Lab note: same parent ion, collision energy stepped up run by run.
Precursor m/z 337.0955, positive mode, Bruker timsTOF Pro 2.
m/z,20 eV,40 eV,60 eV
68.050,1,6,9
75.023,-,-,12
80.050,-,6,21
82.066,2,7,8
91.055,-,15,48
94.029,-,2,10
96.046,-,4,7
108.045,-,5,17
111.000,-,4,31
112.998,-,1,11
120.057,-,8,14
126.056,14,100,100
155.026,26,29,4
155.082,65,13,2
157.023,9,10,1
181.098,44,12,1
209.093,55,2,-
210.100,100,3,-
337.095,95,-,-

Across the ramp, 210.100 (C10H14N2O3+) is the base peak at the low end and 126.056 (C6H8NO2+) at the high end.
1. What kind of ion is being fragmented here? [M+H]+
2. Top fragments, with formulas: 210.100 C10H14N2O3+, 209.093 C10H13N2O3+, 181.098 C9H13N2O2+, 155.082 C7H11N2O2+, 155.026 C8H8ClO+, 126.056 C6H8NO2+, 111.000 C6H4Cl+, 108.045 C6H6NO+
3. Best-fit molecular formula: C16H17ClN2O4
4. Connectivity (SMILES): c1c(C2CN(C(=O)C(C)Oc3ccccc3Cl)C2)noc1CO
5. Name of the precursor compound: 2-(2-chlorophenoxy)-1-{3-[5-(hydroxymethyl)-1,2-oxazol-3-yl]azetidin-1-yl}propan-1-one
